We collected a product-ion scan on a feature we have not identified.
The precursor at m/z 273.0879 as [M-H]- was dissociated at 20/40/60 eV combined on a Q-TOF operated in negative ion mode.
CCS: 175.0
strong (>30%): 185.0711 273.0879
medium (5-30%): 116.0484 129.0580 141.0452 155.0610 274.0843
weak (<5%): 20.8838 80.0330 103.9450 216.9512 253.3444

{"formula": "C14H14N2O4", "smiles": "O=C(O)C1CN(C(=O)c2ccc3[nH]ccc3c2)CCO1"}
